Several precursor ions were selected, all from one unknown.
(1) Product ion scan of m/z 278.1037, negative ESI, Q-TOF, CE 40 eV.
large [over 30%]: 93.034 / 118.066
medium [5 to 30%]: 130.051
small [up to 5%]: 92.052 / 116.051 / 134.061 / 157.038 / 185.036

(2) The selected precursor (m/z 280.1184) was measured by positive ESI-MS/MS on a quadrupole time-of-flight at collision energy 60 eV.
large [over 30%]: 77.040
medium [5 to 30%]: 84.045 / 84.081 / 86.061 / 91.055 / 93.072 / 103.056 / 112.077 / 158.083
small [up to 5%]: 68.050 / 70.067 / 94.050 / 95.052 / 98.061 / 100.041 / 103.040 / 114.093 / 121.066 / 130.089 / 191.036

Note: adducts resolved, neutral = 279.1110 from 278.1037 as [M-H]-; 279.1111 from 280.1184 as [M+H]+.
What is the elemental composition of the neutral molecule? C14H17NO5. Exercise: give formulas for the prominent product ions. from the [M+H]+ precursor, 112.077 C6H10NO+; 93.072 C7H9+; 91.055 C7H7+; 86.061 C4H8NO+; 77.040 C6H5+. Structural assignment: CC(Oc1ccccc1)C(=O)N1CCOC(C(=O)O)C1.
